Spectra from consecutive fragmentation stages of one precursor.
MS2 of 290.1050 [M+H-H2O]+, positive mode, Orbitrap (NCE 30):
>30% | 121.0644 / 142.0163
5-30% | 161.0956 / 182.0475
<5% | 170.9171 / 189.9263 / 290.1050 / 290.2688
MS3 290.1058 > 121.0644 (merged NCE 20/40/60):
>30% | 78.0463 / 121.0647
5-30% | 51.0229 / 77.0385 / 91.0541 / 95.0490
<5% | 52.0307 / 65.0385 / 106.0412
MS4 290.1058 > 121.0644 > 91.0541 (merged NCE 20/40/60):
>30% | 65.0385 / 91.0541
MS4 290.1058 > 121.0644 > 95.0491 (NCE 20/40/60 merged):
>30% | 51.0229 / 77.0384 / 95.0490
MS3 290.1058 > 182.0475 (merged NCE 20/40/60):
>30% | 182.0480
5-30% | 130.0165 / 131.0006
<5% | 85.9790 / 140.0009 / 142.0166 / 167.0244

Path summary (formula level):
C15H17ClN3O+ -(C7H8ClN3)-> C8H9O+ -(CH2O)-> C7H7+
C15H17ClN3O+ -(C7H8ClN3)-> C8H9O+ -(C2H2)-> C6H7O+
C15H17ClN3O+ -(C7H8O)-> C8H9ClN3+
{"formula": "C15H18ClN3O2", "smiles": "COc1ccc(CC(C)(O)CNc2ncc(Cl)cn2)cc1"}
